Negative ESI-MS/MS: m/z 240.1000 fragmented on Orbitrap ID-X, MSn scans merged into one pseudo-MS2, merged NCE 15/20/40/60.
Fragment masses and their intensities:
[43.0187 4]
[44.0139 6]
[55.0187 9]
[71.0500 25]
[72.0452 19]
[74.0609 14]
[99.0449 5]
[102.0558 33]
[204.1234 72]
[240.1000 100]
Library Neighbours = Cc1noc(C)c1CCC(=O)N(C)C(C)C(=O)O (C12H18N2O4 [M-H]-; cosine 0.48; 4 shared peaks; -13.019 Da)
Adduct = [M+Cl]-
Candidate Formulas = C10H20FNS (+2.7 ppm), C9H19NO4 (-3.9 ppm)
Formula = C9H19NO4
Fragments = 204.1234 C9H18NO4-; 102.0558 C4H8NO2-; 74.0609 C3H8NO-; 72.0452 C3H6NO-; 71.0500 C4H7O-
Smiles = CC(C)(CO)C(O)C(=O)NCCCO
